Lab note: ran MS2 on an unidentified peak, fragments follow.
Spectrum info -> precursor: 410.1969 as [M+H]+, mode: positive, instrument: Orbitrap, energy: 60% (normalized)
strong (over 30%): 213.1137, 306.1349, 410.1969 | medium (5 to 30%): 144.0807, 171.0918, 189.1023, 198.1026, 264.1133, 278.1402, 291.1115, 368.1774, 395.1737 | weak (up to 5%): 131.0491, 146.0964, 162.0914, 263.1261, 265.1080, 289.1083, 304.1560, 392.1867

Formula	C25H23N5O
Smiles	CCc1ccc2nc(Nc3ncc4c(n3)CC(c3ccccc3)CC4=O)nc(C)c2c1
Name	2-[(6-ethyl-4-methylquinazolin-2-yl)amino]-7-phenyl-7,8-dihydroquinazolin-5(6H)-one
